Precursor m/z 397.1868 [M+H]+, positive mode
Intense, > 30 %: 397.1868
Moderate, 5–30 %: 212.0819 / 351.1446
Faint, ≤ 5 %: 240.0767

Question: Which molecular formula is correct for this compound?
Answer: C21H24N4O4
Question: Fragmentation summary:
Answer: 351.1446 C19H19N4O3+; 212.0819 C12H10N3O+
Question: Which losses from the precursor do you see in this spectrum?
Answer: C2H6O (ethanol) to 351.1446
Question: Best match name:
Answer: ETHYL 1-{2-[6-(5-METHYL-1,3,4-OXADIAZOL-2-YL)-1H-INDOL-1-YL]ACETYL}PIPERIDINE-3-CARBOXYLATE
Question: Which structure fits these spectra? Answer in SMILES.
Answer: CCOC(=O)C1CCCN(C(=O)Cn2ccc3ccc(-c4nnc(C)o4)cc32)C1
Question: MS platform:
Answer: Orbitrap ID-X
Question: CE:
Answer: NCE 20%
